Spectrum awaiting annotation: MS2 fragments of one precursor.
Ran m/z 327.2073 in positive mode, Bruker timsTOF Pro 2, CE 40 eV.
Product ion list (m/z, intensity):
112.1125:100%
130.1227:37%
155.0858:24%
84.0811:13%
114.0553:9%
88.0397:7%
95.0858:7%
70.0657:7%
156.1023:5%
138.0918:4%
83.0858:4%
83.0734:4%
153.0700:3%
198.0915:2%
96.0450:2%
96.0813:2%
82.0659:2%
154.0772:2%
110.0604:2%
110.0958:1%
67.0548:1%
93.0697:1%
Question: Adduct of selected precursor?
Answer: [M+H]+
Question: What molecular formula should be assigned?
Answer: C20H26N2O2
Question: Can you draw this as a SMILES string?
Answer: CC(O)C1CCCN(C(=O)NCCc2ccc3ccccc3c2)C1
